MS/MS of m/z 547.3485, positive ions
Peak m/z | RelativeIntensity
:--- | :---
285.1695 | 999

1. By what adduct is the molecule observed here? [2M+Na]+
2. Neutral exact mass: 262.1794
3. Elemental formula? C14H22N4O
4. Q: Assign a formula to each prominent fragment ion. 285.1695 C14H22N4NaO+
5. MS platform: Bruker timsTOF Pro 2
6. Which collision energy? 40 eV
7. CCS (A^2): 225.3
